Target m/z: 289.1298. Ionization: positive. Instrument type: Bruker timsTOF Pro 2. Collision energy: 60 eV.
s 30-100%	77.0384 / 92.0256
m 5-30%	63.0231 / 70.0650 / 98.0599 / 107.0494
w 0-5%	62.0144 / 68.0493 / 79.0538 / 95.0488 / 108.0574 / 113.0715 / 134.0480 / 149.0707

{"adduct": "[M+H]+", "neutral_mass": "288.1222", "precursor_ion": "C14H17N4O3+", "fragments": "107.0494 C7H7O+; 92.0256 C4H2N3+; 77.0384 C6H5+", "diagnostic_ions": "77.0384 = phenyl; 70.0650 = pyrrolinium (proline/pyrrolidine immonium)", "formula": "C14H16N4O3", "rdbe": "9", "groups": "lactam, methoxy, benzene ring", "smiles": "COc1cccc(-c2noc(NC3CCN(C)C3=O)n2)c1", "name": "3-{[3-(3-methoxyphenyl)-1,2,4-oxadiazol-5-yl]amino}-1-methylpyrrolidin-2-one"}
